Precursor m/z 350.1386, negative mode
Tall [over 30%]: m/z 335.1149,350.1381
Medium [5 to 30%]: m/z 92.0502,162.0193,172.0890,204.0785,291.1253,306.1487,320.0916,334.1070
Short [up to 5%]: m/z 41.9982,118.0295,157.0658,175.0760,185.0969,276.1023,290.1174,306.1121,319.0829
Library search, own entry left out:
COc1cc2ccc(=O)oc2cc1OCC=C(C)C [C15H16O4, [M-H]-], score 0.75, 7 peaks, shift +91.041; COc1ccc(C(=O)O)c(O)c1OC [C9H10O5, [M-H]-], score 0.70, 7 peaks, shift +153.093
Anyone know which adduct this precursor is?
[M-H]-
Which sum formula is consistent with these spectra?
C21H21NO4
Assign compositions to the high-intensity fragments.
335.1149 C20H17NO4-, 334.1070 C20H16NO4-, 306.1487 C20H20NO2-, 291.1253 C19H17NO2-, 172.0890 C12H12O-
Total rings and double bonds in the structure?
12
Proposed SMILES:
CC1(C)C(=O)C(C)(C)c2cc(C(=O)Nc3ccc(C(=O)O)cc3)ccc21
Instrument:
Orbitrap ID-X
CE:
merged NCE 20/45/60
